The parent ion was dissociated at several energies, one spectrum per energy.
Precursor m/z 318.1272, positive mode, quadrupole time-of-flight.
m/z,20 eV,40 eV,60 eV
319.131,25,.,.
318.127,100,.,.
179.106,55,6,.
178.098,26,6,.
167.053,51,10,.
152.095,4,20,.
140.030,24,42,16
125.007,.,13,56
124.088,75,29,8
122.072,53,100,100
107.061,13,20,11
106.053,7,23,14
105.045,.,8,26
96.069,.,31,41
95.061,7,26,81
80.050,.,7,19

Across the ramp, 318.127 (C16H20N3O2S+) is the base peak at the low end and 122.072 (C6H8N3+) at the high end.
Adduct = [M+H]+
Formula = C16H19N3O2S
Smiles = CSc1ccc(OC(C)C(=O)N2CCc3[nH]ncc3C2)cc1
